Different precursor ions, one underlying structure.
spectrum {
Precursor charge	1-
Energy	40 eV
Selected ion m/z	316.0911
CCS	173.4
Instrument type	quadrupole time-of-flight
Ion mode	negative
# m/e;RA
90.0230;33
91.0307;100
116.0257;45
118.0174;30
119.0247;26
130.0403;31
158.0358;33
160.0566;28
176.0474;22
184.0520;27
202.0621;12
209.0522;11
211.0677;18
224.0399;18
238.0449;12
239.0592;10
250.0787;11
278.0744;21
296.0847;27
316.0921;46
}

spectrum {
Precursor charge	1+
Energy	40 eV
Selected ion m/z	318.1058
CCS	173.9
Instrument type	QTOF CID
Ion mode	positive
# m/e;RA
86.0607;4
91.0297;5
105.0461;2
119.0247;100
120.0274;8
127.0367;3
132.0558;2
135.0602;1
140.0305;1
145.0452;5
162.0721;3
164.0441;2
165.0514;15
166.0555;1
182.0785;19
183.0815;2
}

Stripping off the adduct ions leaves 317.0984 from 316.0911 as [M-H]-, 317.0985 from 318.1058 as [M+H]+.
- Which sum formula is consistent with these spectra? C16H13F2N3O2
- Which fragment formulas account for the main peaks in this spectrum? from the [M+H]+ precursor, 182.0785 C10H10F2N+; 165.0514 C10H7F2+; 145.0452 C10H6F+; 86.0607 C4H8NO+
- Report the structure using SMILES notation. N#Cc1cc(C(=O)N2CC(O)CC2c2cc(F)ccc2F)c[nH]1
